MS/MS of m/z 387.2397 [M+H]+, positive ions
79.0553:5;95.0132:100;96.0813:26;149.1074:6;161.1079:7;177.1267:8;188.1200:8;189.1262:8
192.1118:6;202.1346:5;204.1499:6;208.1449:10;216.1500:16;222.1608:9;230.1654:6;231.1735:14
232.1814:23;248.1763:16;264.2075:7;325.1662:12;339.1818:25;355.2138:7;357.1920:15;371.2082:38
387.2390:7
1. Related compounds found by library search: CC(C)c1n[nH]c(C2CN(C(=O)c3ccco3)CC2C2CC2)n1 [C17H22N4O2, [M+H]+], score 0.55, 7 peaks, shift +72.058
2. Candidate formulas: C20H38Cl2F2 (+1.5 ppm), C21H30N4O3 (+1.6 ppm), C14H35N4O6P (+7.8 ppm), C13H31FN6O6 (+9.1 ppm); 50 CHNOPSFCl formulas within 10 ppm
3. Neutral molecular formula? C21H30N4O3
4. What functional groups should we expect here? amide, methoxy, piperidine, furan, pyrimidine
5. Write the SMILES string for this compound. COCc1cc(N2CCCC(CNC(=O)c3ccco3)C2)nc(C(C)(C)C)n1
6. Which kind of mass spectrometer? Bruker timsTOF Pro 2
7. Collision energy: 60 eV
8. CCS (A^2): 194.8
